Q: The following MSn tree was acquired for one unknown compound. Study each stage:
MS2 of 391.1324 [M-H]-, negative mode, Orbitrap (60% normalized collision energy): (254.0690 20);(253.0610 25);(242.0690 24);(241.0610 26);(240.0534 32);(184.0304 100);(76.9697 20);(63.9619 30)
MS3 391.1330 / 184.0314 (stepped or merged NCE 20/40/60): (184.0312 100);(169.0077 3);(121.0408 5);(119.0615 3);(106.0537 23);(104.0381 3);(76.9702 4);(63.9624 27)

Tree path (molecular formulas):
C19H23N2O5S-, minus C12H15O3 gives C7H8N2O2S-
Question: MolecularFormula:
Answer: C19H24N2O5S
Question: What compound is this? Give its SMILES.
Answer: c1cc(OCCC)c(OCC)cc1C(=O)Nc1cccc(NS(C)(=O)=O)c1
